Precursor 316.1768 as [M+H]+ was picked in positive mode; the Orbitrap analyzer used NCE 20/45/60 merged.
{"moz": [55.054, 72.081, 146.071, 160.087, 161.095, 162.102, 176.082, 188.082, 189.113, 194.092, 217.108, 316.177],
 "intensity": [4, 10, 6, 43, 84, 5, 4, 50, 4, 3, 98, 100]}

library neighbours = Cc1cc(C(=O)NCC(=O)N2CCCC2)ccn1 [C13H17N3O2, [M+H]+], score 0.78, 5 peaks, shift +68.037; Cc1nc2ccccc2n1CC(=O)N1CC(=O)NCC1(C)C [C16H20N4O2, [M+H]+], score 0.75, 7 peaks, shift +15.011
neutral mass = 315.1695
formula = C16H21N5O2
smiles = Cc1cc(C(=O)N2CC(=O)NCC2(C)C)c2c(C)nn(C)c2n1
